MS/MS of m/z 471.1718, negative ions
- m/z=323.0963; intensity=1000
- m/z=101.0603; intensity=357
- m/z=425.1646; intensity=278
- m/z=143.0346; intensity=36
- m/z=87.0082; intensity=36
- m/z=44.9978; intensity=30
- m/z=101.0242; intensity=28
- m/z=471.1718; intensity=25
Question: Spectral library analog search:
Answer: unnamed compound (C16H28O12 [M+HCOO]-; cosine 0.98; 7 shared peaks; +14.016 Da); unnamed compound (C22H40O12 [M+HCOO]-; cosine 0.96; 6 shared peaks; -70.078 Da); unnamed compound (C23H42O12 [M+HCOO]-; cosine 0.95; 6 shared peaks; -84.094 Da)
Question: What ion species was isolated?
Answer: [M+HCOO]-
Question: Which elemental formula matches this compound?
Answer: C17H30O12
Question: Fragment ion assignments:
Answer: 425.1646 C17H29O12-; 323.0963 C12H19O10-; 101.0603 C5H9O2-
Question: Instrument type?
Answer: Orbitrap ID-X
Question: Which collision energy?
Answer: NCE 20
